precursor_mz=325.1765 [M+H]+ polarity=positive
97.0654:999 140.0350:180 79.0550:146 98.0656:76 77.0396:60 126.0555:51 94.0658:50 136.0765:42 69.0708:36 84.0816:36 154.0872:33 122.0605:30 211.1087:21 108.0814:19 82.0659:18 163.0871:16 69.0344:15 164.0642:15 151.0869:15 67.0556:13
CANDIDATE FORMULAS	C17H20N6O (-2.0 ppm), C16H24N2O5 (+2.2 ppm), C17H25FN2OS (+6.4 ppm); 33 CHNOPSFCl formulas within 10 ppm
FORMULA	C16H24N2O5
RDBE	6
SMILES	COCc1cc(C(=O)N2CC(C)(C)OC3(CCCOC3)C2)no1
NAME	4-[5-(methoxymethyl)-1,2-oxazole-3-carbonyl]-2,2-dimethyl-1,8-dioxa-4-azaspiro[5.5]undecane
INSTRUMENT	Bruker timsTOF Pro 2
COLLISION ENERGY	40 eV
CCS	173.7
